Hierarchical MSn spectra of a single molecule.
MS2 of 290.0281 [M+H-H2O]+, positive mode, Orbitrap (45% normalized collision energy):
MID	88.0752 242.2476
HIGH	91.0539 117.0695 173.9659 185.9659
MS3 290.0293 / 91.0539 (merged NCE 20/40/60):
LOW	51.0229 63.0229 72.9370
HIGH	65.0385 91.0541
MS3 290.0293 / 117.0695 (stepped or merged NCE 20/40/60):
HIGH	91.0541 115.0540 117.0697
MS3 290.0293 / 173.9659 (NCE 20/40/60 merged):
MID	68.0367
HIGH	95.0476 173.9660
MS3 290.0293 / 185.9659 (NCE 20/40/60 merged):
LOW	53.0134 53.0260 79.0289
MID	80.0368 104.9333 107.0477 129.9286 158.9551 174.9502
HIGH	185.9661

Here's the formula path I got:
C13H13BrN3+, minus C6H6BrN3 gives C7H7+
C13H13BrN3+, minus C4H4BrN3 gives C9H9+
C13H13BrN3+, minus C9H8 gives C4H5BrN3+
C13H13BrN3+, minus C8H8 gives C5H5BrN3+
FORMULA: C13H14BrN3O
SMILES: OC(CNc1ncc(Br)cn1)Cc1ccccc1
